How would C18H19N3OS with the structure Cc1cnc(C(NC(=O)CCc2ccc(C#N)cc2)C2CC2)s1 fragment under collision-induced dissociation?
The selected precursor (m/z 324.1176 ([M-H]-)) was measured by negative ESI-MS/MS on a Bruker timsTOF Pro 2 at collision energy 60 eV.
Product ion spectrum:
**abundant [above 30% of base peak]** 64.0197
**less abundant [5-30%]** 98.0050 98.0090 102.0334 [C7H4N-] 116.0506 [C8H6N-] 133.0764 141.0455
**low abundance [below 5%]** 189.0877
Collision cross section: 180.4
